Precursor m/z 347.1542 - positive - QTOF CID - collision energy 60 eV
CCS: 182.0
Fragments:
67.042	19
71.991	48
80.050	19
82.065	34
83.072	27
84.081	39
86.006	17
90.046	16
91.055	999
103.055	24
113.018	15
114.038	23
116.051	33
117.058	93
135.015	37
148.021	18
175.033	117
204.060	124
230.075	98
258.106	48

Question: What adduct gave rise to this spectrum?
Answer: [M+H]+
Question: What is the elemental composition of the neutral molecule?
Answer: C17H22N4O2S
Question: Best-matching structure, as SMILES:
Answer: CCOC(=O)NC1CCCN(c2nnc(Cc3ccccc3)s2)C1
